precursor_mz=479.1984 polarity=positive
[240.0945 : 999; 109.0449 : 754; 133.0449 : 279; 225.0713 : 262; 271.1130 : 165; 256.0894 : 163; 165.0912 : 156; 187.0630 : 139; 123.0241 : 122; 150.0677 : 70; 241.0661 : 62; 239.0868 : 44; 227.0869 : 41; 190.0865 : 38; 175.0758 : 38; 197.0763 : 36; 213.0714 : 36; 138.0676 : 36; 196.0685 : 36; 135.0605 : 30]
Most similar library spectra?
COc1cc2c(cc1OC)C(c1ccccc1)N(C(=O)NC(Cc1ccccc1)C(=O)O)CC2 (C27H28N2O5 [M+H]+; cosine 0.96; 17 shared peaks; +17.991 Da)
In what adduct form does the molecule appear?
[M+H]+
Monoisotopic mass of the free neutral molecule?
478.1904
Molecular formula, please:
C27H27FN2O5
Precursor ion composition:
C27H28FN2O5+
Structure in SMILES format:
COc1cc2c(cc1OC)C(c1ccc(F)cc1)N(C(=O)NC(Cc1ccccc1)C(=O)O)CC2
Which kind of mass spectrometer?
Orbitrap ID-X
CE:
60% (normalized)
